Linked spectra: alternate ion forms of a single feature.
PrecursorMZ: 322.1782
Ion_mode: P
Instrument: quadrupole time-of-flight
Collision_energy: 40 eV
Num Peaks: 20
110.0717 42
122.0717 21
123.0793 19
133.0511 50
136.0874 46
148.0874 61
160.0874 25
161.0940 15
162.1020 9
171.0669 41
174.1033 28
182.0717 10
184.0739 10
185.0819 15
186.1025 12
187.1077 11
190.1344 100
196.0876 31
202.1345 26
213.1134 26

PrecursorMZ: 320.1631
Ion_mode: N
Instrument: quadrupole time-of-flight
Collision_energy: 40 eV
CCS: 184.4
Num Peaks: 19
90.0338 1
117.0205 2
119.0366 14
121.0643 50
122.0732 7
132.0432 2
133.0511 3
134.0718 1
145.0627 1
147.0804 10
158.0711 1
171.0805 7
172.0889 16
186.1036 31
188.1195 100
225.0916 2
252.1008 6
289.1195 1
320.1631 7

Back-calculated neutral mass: 321.1709 from 322.1782 as [M+H]+; 321.1704 from 320.1631 as [M-H]-.
{"formula": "C17H19N7", "fragments": "from the [M+H]+ precursor, 190.1344 C11H16N3+; 148.0874 C8H10N3+; 136.0874 C7H10N3+; 133.0511 C6H5N4+; 110.0717 C5H8N3+", "name": "3-[(3R,4R)-3-cyclopropyl-4-(3-cyclopropyl-1H-1,2,4-triazol-5-yl)pyrrolidin-1-yl]pyrazine-2-carbonitrile", "smiles": "N#Cc1nccnc1N1CC(c2nc(C3CC3)n[nH]2)C(C2CC2)C1"}
